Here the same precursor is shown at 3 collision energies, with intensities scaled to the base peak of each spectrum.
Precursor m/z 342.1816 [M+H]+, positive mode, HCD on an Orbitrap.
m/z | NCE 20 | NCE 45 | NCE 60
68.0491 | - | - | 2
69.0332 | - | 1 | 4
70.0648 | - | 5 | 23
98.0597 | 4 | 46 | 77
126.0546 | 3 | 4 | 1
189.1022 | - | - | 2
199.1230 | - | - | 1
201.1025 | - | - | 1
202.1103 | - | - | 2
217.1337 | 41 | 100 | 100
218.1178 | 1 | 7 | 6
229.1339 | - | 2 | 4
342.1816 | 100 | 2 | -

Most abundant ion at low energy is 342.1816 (C19H24N3O3+); at high energy it is 217.1337 (C13H17N2O+).
formula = C19H23N3O3
class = Carboxylic acids and derivatives / Amino acids, peptides, and analogues
smiles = Cc1oc2nc3c(c(NC(=O)CN4CCCC4=O)c2c1C)CCCC3
name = Coluracetam
